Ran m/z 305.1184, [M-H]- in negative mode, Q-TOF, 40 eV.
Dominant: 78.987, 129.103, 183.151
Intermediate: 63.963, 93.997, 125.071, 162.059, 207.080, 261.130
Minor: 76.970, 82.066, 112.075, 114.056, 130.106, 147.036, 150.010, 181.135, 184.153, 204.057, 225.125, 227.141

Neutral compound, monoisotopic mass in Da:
306.1249
Composition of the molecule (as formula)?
C12H22N2O5S
Main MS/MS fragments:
261.130 C11H21N2O3S-; 183.151 C10H19N2O-; 162.059 C6H12NO2S-; 129.103 C6H13N2O-; 125.071 C6H9N2O-; 93.997 CH4NO2S-; 78.987 CH3O2S-; 63.963 O2S-
What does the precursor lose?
CO2 (carbon dioxide) to 261.130
What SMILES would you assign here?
CCC(C)C(NS(C)(=O)=O)C(=O)N1CCC(C(=O)O)C1
